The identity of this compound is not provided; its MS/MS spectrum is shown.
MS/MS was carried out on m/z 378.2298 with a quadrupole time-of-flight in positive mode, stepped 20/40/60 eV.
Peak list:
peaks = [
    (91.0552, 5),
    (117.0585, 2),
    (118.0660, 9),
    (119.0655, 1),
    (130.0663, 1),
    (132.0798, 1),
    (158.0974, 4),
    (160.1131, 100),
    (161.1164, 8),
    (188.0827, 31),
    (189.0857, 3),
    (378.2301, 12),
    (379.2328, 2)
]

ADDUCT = [M+H]+
FORMULA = C22H27N5O
SMILES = Cc1nc2c(cc1C(=O)N(C)Cc1ccccc1N1CCCC1)c(C)nn2C
